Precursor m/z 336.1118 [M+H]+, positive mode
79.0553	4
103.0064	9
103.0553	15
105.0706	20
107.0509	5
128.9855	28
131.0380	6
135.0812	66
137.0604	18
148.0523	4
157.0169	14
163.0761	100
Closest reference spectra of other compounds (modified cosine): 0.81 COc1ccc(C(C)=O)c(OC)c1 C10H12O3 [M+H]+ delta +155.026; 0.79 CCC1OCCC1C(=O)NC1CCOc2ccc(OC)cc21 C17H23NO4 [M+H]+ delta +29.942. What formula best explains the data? C16H18ClN3O3. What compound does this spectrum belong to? 4-chloro-1-ethyl-N-(7-methoxy-3,4-dihydro-2H-1-benzopyran-3-yl)-1H-pyrazole-5-carboxamide. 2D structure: CCn1ncc(Cl)c1C(=O)NC1COc2cc(OC)ccc2C1. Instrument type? Bruker timsTOF Pro 2. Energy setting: 40 eV. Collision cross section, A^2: 180.0.
